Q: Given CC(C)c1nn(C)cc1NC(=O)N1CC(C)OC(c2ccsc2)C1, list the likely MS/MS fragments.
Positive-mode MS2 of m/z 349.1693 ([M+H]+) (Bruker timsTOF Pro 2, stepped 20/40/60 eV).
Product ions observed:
96.0570,21 C4H6N3+;
124.0516,431 C5H6N3O+;
166.0987,1000 C8H12N3O+;
184.0803,79 C9H14NOS+;
349.1701,643 C17H25N4O2S+
Ion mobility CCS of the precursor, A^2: 194.2
